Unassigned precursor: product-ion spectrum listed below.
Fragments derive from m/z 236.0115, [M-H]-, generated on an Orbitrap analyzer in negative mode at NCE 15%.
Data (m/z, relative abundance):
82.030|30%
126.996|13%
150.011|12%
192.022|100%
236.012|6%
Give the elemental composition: C11H8ClNO3. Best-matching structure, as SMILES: Cc1onc(-c2ccccc2Cl)c1C(=O)O.
